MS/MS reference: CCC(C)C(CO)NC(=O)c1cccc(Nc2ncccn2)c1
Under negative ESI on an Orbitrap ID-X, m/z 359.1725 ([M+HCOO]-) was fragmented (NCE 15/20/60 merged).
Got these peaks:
# over 30%
44.9976, 313.1656
# 5 to 30%
41.9979, 170.0710
